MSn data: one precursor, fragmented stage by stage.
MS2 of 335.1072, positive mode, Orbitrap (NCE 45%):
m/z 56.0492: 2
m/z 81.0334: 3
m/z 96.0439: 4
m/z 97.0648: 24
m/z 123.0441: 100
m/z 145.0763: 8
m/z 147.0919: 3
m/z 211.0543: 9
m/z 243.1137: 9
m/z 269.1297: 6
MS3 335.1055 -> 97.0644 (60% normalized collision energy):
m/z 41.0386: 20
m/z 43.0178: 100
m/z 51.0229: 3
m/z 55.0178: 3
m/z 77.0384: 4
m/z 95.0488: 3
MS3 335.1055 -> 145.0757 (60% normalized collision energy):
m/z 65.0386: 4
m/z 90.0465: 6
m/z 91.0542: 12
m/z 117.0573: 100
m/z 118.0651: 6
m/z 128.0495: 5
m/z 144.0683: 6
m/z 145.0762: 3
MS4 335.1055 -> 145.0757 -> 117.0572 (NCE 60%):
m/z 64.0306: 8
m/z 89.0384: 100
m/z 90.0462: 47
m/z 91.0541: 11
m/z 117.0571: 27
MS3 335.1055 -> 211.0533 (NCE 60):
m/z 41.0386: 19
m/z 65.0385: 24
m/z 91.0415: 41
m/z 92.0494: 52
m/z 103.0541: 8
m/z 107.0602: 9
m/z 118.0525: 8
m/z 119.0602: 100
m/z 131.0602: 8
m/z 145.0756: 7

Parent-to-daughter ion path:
C16H19N2O4S+ -(C10H10N2O3S)-> C6H9O+
C16H19N2O4S+ -(C7H10O4S)-> C9H9N2+ -(CH2N)-> C8H7N+
C16H19N2O4S+ -(C7H8O2)-> C9H11N2O2S+
1. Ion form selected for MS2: [M+H]+
2. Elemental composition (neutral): C16H18N2O4S
3. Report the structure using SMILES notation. Cc1cc(C(=O)Nc2ccc(N3CCCS3(=O)=O)cc2)c(C)o1
